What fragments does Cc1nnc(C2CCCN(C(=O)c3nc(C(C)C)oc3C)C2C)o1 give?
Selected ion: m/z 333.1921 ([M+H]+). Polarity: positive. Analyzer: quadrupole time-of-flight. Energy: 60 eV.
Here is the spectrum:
68.0136 = 0.10 = C3H2NO+
77.0391 = 0.03 = C6H5+
79.0553 = 0.10 = C6H7+
80.0500 = 0.10 = C5H6N+
81.0580 = 0.05 = C5H7N+
81.0705 = 0.13 = C6H9+
82.0660 = 0.89 = C5H8N+
94.0656 = 0.03 = C6H8N+
96.0452 = 0.05 = C5H6NO+
96.0816 = 0.22 = C6H10N+
109.0651 = 0.03 = C7H9O+
109.0764 = 0.04 = C6H9N2+
110.0245 = 1.00 = C5H4NO2+
110.0610 = 0.77 = C6H8NO+
124.0765 = 0.60 = C7H10NO+
126.0925 = 0.05 = C7H12NO+
139.0877 = 0.17 = C7H11N2O+
152.0717 = 0.80 = C8H10NO2+
165.1035 = 0.27 = C9H13N2O+
170.0827 = 0.03
Collision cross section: 179.5
